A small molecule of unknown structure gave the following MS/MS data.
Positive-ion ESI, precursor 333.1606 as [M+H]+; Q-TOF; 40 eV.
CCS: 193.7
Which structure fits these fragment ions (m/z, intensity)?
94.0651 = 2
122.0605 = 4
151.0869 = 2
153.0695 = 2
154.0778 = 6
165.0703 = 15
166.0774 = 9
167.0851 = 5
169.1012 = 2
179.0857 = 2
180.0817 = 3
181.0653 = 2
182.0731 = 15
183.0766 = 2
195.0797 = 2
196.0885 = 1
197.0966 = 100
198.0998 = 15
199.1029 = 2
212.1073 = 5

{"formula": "C21H20N2O2", "smiles": "COc1ccc(C(NC(=O)c2ccc(C)nc2)c2ccccc2)cc1"}
